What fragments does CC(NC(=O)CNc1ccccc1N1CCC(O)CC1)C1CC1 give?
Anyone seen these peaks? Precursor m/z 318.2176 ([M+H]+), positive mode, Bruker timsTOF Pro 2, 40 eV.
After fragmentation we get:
m/z: 205.135 187.124 185.108 173.108 161.108 149.108 147.092 146.084 133.077 121.076 120.069 119.061
abundance: 35 100 8 14 79 10 8 16 62 8 18 23
ann: [C12H17N2O+] [C12H15N2+] [C12H13N2+] [C11H13N2+] [C10H13N2+] [C9H13N2+] [C9H11N2+] [C9H10N2+] [C8H9N2+] [C7H9N2+] [C7H8N2+] [C7H7N2+]
